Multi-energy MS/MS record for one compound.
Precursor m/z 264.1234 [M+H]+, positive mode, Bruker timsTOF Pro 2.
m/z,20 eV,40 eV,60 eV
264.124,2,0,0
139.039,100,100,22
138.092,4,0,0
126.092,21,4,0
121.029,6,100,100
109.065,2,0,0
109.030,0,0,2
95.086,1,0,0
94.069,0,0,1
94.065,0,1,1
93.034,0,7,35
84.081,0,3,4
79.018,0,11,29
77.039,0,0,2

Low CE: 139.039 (C7H7O3+) most intense. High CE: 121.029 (C7H5O2+) most intense.
Question: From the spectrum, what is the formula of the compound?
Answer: C14H17NO4
Question: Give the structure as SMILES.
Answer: Cc1oc(CNC(=O)CC2C=CCC2)cc1C(=O)O
